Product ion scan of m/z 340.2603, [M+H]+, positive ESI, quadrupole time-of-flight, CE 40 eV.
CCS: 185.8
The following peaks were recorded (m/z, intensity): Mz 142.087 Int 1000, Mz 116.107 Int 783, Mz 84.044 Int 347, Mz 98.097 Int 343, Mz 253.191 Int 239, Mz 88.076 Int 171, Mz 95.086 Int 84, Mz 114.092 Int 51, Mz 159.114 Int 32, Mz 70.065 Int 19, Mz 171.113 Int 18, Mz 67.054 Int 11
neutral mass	339.2522
precursor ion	C18H34N3O3+
fragments	142.087 C7H12NO2+, 116.107 C6H14NO+, 84.044 C4H6NO+
formula	C18H33N3O3
groups	tertiary amine, urea, morpholine
smiles	CC1CN(C(=O)NCC2(N3CCOCC3)CCCCC2)CC(C)O1
name	(2R,6S)-2,6-dimethyl-N-{[1-(morpholin-4-yl)cyclohexyl]methyl}morpholine-4-carboxamide
